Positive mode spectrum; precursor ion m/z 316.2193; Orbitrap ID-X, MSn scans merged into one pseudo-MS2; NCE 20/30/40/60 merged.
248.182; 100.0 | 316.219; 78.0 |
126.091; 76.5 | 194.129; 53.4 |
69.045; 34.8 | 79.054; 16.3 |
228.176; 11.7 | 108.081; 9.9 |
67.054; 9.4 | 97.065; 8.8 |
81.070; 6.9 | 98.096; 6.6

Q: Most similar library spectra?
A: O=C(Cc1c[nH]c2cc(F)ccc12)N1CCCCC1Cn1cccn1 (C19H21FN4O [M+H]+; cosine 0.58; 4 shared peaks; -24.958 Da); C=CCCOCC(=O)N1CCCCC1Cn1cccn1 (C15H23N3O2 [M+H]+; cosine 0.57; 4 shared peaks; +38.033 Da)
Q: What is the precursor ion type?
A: [M+H]+
Q: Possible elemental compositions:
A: C16H27F2N3O (-0.6 ppm), C18H31ClFN (-2.8 ppm), C19H26FN3 (+3.0 ppm), C13H28F3N3O2 (-4.2 ppm), C9H24F3N9 (+4.3 ppm); 6 CHNOPSFCl formulas within 5 ppm
Q: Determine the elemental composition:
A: C16H27F2N3O
Q: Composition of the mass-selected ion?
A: C16H28F2N3O+
Q: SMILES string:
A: CCC(F)(F)C(C)(C)CNC1CC(Cn2ccnc2)CC1O
